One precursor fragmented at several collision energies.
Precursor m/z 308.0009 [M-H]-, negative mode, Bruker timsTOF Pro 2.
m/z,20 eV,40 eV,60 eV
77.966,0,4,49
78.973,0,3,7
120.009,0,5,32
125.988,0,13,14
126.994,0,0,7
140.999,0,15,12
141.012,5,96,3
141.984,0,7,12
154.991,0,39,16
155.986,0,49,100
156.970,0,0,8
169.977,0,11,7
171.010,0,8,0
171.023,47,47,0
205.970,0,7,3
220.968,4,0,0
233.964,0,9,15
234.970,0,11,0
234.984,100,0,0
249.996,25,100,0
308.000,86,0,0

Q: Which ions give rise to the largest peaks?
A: 249.996 C8H9ClNO4S-, 234.984 C8H8ClO4S-, 233.964 C7H5ClNO4S-, 171.023 C8H8ClO2-, 154.991 C7H4ClO2-, 141.012 C7H6ClO-, 77.966 NO2S-
Q: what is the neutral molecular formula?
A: C10H12ClNO6S
Q: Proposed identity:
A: 2-(5-chloro-2,4-dimethoxybenzenesulfonamido)acetic acid
Q: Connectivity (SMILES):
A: COc1cc(OC)c(S(=O)(=O)NCC(=O)O)cc1Cl
